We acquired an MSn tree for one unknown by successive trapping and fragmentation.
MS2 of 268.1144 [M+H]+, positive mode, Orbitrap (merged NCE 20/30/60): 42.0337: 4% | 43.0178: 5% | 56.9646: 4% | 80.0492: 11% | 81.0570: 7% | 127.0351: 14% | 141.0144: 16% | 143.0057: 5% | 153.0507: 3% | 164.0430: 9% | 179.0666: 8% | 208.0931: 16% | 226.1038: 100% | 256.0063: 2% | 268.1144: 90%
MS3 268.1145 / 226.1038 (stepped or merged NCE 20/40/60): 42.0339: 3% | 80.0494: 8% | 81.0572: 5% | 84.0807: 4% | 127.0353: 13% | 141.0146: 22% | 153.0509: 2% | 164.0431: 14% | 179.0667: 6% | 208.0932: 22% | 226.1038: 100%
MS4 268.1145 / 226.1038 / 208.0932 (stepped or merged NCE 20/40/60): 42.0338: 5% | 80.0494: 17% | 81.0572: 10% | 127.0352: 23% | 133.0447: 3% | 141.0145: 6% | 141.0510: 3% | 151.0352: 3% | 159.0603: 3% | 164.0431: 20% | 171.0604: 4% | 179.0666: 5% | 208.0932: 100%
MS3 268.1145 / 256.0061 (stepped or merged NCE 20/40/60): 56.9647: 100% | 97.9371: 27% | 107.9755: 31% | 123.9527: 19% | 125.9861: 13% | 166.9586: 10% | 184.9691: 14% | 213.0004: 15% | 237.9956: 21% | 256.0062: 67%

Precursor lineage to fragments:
C14H16F2NO2+, minus C2H2O gives C12H14F2NO+, minus H2O gives C12H12F2N+
What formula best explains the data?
C14H15F2NO2
Molecular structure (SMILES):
CC(=O)N1CCC(C(=O)c2ccc(F)cc2F)CC1
